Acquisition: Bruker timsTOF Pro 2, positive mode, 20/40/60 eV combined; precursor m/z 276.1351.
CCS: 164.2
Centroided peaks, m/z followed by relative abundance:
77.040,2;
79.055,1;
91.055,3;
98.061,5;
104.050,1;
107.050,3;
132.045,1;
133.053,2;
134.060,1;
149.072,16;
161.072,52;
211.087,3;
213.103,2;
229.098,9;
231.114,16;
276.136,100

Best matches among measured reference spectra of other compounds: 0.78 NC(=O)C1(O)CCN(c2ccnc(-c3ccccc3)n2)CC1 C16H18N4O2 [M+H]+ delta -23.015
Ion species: [M+H]+
Assigned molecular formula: C14H17N3O3
What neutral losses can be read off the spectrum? CH3NO (formamide (or NH3 + CO)) to 231.114
Structure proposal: Cc1ccc2oc(N3CCC(O)(C(N)=O)CC3)nc2c1
